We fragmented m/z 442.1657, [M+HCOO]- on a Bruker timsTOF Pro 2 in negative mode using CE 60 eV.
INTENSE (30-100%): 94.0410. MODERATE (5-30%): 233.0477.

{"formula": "C21H24ClN5O", "smiles": "Cn1cc(CCNC(=O)C2CCN(c3cnccn3)CC2)c2ccc(Cl)cc21"}
